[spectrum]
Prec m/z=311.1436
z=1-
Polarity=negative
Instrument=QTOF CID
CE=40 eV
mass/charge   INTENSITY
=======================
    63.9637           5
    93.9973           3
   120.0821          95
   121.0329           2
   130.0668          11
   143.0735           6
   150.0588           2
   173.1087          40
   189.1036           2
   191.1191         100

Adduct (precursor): [M-H]-. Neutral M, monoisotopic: 312.1508. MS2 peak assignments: 191.1191 C11H15N2O-, 173.1087 C11H13N2-, 120.0821 C8H10N-. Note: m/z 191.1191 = C11H15N2O-. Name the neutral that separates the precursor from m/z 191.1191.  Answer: C4H8O2S. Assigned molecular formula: C15H24N2O3S. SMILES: CCCCS(=O)(=O)N(C)CC(=O)Nc1c(C)cccc1C.
